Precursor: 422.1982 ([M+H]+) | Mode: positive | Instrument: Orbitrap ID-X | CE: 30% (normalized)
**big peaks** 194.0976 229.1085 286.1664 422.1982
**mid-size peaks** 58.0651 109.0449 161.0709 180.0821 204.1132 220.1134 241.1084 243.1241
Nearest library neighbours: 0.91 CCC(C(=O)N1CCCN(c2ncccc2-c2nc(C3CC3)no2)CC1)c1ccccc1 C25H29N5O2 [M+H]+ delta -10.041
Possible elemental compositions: C13H30F3N7OS2 (+0.9 ppm), C23H24FN5O2 (-1.1 ppm), C14H26F2N9O2P (-1.4 ppm), C18H32F5NS2 (+3.1 ppm); 58 CHNOPSFCl formulas within 5 ppm
What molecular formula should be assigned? C23H24FN5O2
Q: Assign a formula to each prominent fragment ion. 286.1664 C15H20N5O+; 229.1085 C12H13N4O+; 194.0976 C11H13FNO+
Identify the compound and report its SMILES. O=C(Cc1ccc(F)cc1)N1CCCN(c2ncccc2-c2nc(C3CC3)no2)CC1
What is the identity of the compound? 1-{4-[3-(3-CYCLOPROPYL-1,2,4-OXADIAZOL-5-YL)PYRIDIN-2-YL]-1,4-DIAZEPAN-1-YL}-2-(4-FLUOROPHENYL)ETHAN-1-ONE
